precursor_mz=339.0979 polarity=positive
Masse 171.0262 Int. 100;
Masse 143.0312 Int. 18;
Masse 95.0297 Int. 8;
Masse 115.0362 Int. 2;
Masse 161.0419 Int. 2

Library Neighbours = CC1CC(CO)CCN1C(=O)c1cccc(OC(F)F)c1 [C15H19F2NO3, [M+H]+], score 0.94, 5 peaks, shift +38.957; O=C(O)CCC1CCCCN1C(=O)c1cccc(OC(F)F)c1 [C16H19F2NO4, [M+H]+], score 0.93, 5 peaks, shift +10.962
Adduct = [M+H]+
Formula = C16H16F2N2O2S
Fragments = 143.0312 C7H5F2O+
Name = 1-[3-(difluoromethoxy)benzoyl]-4-(1,3-thiazol-2-yl)piperidine
Smiles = O=C(c1cccc(OC(F)F)c1)N1CCC(c2nccs2)CC1
Instrument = Bruker timsTOF Pro 2
Collision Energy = 40 eV
Ccs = 172.7
